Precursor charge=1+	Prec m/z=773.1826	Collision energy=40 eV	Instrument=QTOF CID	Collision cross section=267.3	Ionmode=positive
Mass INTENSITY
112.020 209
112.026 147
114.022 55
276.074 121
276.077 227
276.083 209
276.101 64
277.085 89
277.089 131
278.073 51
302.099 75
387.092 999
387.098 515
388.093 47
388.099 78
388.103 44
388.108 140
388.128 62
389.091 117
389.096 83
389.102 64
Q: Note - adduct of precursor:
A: [2M+H]+
Q: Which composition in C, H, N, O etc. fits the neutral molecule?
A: C18H18N4O2S2
Q: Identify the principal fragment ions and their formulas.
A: 112.020 C5H6NS+
Q: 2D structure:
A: CC(NC(=O)c1ccc(C(=O)NC(C)c2cncs2)cc1)c1cncs1
